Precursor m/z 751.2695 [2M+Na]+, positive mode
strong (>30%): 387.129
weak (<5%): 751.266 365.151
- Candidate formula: C19H19F3N2O2
- Which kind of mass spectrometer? Bruker timsTOF Pro 2
- Energy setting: stepped 20/40/60 eV
- Collision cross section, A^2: 270.6
